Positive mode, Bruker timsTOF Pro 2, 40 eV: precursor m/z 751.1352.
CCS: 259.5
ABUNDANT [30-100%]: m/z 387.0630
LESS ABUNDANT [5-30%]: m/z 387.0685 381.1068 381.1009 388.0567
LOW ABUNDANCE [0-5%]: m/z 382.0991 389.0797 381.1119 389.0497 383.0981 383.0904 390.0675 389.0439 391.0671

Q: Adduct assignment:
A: [2M+Na]+
Q: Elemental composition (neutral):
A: C14H18F2N2O3S2
